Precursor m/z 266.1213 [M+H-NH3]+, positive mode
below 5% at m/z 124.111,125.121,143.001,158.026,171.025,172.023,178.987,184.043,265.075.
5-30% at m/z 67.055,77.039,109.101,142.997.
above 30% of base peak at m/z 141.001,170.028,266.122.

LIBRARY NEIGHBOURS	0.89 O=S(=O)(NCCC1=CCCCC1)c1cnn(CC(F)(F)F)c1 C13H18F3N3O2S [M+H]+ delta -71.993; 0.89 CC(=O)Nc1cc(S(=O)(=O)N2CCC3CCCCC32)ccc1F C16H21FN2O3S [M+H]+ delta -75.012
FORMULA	C14H22N2O2S
GROUPS	primary amine; sulfonamide; benzene ring
SMILES	C1CCCCC(N)(CNS(=O)(=O)c2ccccc2)C1
INSTRUMENT	Bruker timsTOF Pro 2
COLLISION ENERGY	20 eV
CCS	154.7
